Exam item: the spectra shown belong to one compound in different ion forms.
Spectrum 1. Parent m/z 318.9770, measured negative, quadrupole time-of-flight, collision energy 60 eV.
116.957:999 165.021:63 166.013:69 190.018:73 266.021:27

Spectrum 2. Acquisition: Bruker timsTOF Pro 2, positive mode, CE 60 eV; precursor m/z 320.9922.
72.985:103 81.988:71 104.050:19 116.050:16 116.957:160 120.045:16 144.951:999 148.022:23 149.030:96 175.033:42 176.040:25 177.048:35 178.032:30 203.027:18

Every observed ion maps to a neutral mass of 319.9843 from 318.9770 as [M-H]-; 319.9849 from 320.9922 as [M+H]+.
FORMULA	C14H9ClN2OS2
FRAGMENTS	from the [M-H]- precursor, 116.957 C4H2ClS-
NAME	3-chloro-N-[4-(1,3-thiazol-2-yl)phenyl]thiophene-2-carboxamide
SMILES	O=C(Nc1ccc(-c2nccs2)cc1)c1sccc1Cl
